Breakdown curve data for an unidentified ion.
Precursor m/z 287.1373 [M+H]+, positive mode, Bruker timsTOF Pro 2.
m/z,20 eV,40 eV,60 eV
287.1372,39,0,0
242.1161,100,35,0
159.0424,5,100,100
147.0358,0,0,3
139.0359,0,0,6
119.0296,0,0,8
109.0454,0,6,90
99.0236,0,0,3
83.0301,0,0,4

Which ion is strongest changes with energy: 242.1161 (C13H15F3N+) at the low end, 159.0424 (C8H6F3+) at the high end.
Fragment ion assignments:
242.1161 C13H15F3N+, 159.0424 C8H6F3+
Which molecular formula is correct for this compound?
C14H17F3N2O
Candidate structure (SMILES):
NC(=O)C1CCCCN1Cc1ccccc1C(F)(F)F
What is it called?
1-{[2-(trifluoromethyl)phenyl]methyl}piperidine-2-carboxamide
